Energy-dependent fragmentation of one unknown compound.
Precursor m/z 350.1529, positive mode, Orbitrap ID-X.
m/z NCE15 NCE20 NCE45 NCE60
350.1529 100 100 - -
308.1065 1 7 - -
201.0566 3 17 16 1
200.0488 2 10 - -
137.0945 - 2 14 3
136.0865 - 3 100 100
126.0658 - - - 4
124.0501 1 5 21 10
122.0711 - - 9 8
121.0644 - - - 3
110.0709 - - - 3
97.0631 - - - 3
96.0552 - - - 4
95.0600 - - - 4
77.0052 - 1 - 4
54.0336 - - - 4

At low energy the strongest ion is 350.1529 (C17H24N3O3S+), but at high energy 136.0865 (C7H10N3+) outgrows it.
How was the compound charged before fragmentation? [M+H]+
Neutral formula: C17H23N3O3S
Candidate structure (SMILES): c1cc(C(C)C)c(OCc2nnc3n2CCS(=O)(=O)CC3)cc1C
